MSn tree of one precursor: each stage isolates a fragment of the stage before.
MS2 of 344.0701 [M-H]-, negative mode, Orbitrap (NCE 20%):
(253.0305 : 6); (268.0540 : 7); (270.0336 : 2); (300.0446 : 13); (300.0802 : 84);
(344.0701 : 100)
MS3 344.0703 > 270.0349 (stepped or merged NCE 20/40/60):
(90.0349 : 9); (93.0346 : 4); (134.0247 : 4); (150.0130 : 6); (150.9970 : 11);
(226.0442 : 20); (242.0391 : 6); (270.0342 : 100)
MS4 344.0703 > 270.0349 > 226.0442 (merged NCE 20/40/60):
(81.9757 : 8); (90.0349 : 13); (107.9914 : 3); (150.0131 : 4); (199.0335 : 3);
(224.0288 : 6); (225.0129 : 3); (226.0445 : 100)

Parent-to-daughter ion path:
C16H14N3O4S- -(C3H6O2)-> C13H8N3O2S- -(CO2)-> C12H8N3S-
{"formula": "C16H15N3O4S", "smiles": "COc1ccc(CNc2ncnc3c(C(=O)O)csc23)c(OC)c1"}
